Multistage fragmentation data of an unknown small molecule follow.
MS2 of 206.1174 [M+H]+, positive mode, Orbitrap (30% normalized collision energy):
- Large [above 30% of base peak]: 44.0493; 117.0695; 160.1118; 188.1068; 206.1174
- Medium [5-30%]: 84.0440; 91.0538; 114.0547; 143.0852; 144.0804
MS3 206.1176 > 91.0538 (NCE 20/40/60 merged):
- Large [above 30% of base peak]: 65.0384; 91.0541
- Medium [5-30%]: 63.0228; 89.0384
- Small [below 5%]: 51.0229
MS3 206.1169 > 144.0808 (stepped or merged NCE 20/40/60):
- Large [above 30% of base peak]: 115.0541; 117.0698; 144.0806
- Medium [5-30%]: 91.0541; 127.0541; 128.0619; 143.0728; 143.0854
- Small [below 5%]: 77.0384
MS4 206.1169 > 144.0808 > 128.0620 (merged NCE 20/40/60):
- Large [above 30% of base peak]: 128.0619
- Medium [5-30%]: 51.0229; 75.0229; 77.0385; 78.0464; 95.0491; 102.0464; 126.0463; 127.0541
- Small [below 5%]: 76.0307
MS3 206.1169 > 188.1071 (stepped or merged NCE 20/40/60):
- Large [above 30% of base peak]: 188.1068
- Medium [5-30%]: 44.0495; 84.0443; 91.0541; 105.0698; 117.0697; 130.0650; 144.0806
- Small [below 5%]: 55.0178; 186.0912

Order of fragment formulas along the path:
C12H16NO2+ -(C5H9NO2)-> C7H7+
C12H16NO2+ -(C2H6O2)-> C10H10N+ -(H2N)-> C10H8+
C12H16NO2+ -(H2O)-> C12H14NO+
FORMULA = C12H15NO2
SMILES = O=C(O)C1CNCC(c2ccccc2)C1
